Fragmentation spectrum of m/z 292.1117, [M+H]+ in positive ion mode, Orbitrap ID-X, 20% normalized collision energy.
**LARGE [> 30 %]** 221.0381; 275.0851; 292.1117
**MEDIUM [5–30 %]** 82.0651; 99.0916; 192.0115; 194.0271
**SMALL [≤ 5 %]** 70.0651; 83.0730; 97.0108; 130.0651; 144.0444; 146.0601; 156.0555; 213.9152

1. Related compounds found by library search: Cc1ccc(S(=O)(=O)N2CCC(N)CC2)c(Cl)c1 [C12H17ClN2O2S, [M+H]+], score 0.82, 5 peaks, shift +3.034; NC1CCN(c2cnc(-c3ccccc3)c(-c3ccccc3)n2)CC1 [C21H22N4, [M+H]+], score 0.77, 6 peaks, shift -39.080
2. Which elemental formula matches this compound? C14H17N3O2S
3. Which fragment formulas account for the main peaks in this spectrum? 275.0851 C14H15N2O2S+; 221.0381 C10H9N2O2S+; 99.0916 C5H11N2+
4. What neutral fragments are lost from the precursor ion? H3N (ammonia) to 275.0851
5. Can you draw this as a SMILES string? NC1CCN(S(=O)(=O)c2cccc3cnccc23)CC1
